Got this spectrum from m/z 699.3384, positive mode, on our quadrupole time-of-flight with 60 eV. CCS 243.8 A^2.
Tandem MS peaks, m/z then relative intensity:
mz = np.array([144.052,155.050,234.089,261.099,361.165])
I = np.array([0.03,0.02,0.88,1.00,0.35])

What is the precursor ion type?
[2M+Na]+
Give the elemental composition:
C19H22N4O2
Major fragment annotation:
234.089 C14H13NNaO+
SMILES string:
CN(C)Cc1nc(C(C)(C)NC(=O)c2ccc3ccccc3c2)no1
